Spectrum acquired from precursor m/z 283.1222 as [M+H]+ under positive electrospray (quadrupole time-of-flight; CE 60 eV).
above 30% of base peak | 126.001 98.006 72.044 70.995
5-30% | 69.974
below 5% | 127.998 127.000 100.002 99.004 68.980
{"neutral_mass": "282.1150", "fragments": "126.001 C5H4NOS+; 98.006 C4H4NS+; 72.044 C3H6NO+", "formula": "C12H18N4O2S", "smiles": "Cc1cc(C(=O)N2CCN(C(=O)N(C)C)CC2)ns1"}
